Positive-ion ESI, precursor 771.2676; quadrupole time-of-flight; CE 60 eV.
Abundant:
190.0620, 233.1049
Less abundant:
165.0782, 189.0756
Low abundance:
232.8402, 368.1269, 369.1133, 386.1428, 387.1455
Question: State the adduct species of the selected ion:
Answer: [2M+H]+
Question: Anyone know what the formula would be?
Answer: C19H20ClN5O2
Question: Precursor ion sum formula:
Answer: C38H41Cl2N10O4+
Question: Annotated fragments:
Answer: 368.1269 C19H19ClN5O+; 189.0756 C9H9N4O+
Question: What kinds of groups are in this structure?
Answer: amide; secondary amine; benzene ring; piperazine; pyrazole; aryl chloride
Question: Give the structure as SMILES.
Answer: Cc1oc(-c2cnn(C)c2)nc1C(=O)N1CCNCC1c1cccc(Cl)c1
